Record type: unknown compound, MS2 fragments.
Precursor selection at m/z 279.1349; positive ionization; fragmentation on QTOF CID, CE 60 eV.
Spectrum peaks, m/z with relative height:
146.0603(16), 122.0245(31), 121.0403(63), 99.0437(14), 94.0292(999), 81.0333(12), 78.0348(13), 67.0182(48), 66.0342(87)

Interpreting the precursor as [M+H]+ gives M = 279.1349 - 1.0073, i.e. 278.1276 Da.
10 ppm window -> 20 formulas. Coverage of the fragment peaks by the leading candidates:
C14H18N2O4 +3.5 ppm, 100%
C12H15FN6O -5.4 ppm, 98%
C14H19ClN4 -7.9 ppm, 96%
Parsimony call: C14H18N2O4 (+3.5 ppm, RDBE 7) beats C12H15FN6O, which covers the fragments equally but needs more heteroatom kinds.
Given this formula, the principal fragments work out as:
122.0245 C6H4NO2+, loss of C8H15NO2
121.0403 C6H5N2O+, loss of C8H14O3
94.0292 C5H4NO+, loss of C9H15NO3
67.0182 C4H3O+, loss of C10H16N2O3
66.0342 C4H4N+, loss of C10H15NO4
The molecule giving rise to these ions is CC(C)Oc1cccnc1C(=O)NC1CC(C(=O)O)C1 (C14H18N2O4).
Because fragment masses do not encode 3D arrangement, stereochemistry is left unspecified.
